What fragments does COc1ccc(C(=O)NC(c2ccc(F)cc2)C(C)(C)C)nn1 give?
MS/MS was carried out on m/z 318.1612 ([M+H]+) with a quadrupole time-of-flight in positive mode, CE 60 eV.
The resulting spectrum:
103.056 100
134.034 16 C6H4N3O+
108.038 13 C7H5F+
